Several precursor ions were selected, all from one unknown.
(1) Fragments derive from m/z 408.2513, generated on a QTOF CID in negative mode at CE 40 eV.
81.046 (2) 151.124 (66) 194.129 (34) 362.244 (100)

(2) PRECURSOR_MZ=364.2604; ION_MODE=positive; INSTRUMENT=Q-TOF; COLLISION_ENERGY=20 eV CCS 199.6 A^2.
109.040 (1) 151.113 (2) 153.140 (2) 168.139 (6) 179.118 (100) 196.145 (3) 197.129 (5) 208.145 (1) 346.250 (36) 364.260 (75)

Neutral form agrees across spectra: 363.2531 from 408.2513 as [M+HCOO]-, 363.2531 from 364.2604 as [M+H]+.
- Write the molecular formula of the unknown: C20H33N3O3
- Product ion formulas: from the [M+H]+ precursor, 346.250 C20H32N3O2+, 179.118 C10H15N2O+, 168.139 C10H18NO+
- Canonical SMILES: Cc1c(C(=O)NCC2CCC3(CCOCC3)C2O)cnn1CCC(C)C
